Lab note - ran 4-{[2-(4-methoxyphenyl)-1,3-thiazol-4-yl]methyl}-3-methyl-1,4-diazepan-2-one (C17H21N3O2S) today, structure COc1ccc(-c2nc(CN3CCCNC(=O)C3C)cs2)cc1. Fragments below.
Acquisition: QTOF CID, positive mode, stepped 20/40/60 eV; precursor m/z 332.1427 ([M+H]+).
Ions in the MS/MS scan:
204.0489/100 <C11H10NOS+>
304.1482/28 <C16H22N3OS+>
134.0605/25
247.0907/16 <C13H15N2OS+>
332.1433/13 <C17H22N3O2S+>
233.0750/10 <C12H13N2OS+>
221.0752/8 <C11H13N2OS+>
261.1063/6 <C14H17N2OS+>
